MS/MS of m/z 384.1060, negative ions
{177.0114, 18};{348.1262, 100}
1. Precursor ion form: [M+Cl]-
2. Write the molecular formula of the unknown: C19H19N5S
3. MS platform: Orbitrap ID-X
4. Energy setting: 15% (normalized)
